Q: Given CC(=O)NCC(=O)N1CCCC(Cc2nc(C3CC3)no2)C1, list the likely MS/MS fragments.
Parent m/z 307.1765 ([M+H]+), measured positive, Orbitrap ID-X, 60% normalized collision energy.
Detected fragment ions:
5 to 30%:
72.044 / 80.049 / 81.069 / 83.049 / 108.080 / 109.064 / 208.144
over 30%:
126.091
